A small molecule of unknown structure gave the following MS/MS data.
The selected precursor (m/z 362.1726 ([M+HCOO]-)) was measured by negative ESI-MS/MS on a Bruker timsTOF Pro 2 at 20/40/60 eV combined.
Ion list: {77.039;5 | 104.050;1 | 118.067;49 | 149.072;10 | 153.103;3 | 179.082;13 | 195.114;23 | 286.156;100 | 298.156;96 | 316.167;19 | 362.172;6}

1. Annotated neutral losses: CH2O2 (formic acid from the adduct) to 316.167
2. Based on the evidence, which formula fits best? C17H23N3O3
3. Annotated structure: C(CO)(NC(=O)NCC(C)c1c(C)noc1C)c1ccccc1
